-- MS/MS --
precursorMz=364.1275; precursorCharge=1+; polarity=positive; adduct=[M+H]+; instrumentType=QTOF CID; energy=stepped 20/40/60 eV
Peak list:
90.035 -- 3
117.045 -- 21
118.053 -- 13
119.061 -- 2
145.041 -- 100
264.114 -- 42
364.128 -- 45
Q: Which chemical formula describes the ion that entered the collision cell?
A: C18H17F3N3O2+
Q: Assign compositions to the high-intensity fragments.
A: 118.053 C7H6N2+
Q: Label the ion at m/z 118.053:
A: C7H6N2+
Q: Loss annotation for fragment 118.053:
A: C11H11F3NO2
Q: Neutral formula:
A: C18H16F3N3O2
Q: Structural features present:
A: amide; benzene ring; imidazole; trifluoromethyl
Q: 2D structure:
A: c1(COCC(F)(F)F)ccc(CNC(=O)c2ccc3[nH]cnc3c2)cc1
